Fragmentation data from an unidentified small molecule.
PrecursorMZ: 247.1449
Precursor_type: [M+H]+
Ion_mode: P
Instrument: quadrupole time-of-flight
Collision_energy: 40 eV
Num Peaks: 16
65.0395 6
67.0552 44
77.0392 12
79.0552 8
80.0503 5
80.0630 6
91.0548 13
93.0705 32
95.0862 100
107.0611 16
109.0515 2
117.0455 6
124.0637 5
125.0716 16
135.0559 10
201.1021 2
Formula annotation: C14H18N2O2. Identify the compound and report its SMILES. C=CCC1(C(=O)Nc2ccc(C)nc2O)CCC1.
